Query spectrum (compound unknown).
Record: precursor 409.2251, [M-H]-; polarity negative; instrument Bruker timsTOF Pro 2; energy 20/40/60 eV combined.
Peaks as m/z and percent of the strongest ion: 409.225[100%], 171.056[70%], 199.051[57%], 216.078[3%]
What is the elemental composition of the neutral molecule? C23H30N4O3
Does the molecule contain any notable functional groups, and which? amide, benzene ring, piperidine, pyrimidine
Elucidated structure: O=C(CCc1nc2ccccc2c(=O)[nH]1)N1CCC(C(=O)N2CCCCCC2)CC1
